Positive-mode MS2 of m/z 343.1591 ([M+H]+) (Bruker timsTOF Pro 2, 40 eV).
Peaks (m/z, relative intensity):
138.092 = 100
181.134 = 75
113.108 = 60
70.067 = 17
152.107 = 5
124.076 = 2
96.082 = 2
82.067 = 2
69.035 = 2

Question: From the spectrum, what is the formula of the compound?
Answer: C18H22N4OS
Question: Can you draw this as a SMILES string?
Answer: O=C(NC1CCN(Cc2nnc(-c3ccccc3)s2)CC1)C1CC1
